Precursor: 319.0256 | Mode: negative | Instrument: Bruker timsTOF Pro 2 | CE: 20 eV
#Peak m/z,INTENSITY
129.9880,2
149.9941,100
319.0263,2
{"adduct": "[M-H]-", "formula": "C9H10F2N6OS2", "smiles": "FC(F)c1nnc(NC(=O)NCc2csc(NC)n2)s1"}
